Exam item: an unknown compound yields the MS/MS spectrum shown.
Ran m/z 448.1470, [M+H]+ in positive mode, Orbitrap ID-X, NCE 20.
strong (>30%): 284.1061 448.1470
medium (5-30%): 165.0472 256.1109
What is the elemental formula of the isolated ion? C20H26N5O3S2+
Q: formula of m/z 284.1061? C12H18N3O3S+
If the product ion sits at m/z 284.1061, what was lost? C8H8N2S
Q: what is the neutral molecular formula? C20H25N5O3S2
Resolved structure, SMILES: Cc1ccc2nc(NC(=O)C3CCN(S(=O)(=O)c4cn(C(C)C)cn4)CC3)sc2c1
Identified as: N-(6-METHYL-1,3-BENZOTHIAZOL-2-YL)-1-{[1-(PROPAN-2-YL)-1H-IMIDAZOL-4-YL]SULFONYL}PIPERIDINE-4-CARBOXAMIDE
